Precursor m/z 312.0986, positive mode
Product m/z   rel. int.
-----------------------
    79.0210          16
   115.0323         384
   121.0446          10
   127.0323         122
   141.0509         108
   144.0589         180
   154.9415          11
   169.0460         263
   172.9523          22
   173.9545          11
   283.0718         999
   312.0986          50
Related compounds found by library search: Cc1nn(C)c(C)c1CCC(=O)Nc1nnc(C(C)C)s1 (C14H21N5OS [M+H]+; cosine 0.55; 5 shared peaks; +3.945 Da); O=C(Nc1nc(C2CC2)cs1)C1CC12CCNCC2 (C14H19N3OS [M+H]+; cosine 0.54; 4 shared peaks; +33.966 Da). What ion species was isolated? [M+H]+. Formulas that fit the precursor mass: C10H18ClF4NO3 (+0.6 ppm), C10H19Cl2N5O2 (-0.8 ppm), C8H15ClFN7O3 (+1.4 ppm), C14H15F2N3OS (+3.0 ppm), C14H18NO5P (-3.0 ppm); 24 CHNOPSFCl formulas within 5 ppm. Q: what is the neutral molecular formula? C14H15F2N3OS. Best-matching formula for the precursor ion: C14H16F2N3OS+. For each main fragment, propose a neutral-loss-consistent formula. 283.0718 C13H13F2N2OS+; 169.0460 C9H7F2O+; 144.0589 C5H10N3S+; 127.0323 C5H7N2S+; 115.0323 C4H7N2S+. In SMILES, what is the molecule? NCCc1c[nH]c(=S)n1C1COc2c(F)cc(F)cc2C1. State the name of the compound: Etamicastat. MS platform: Orbitrap ID-X. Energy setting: 30% (normalized).
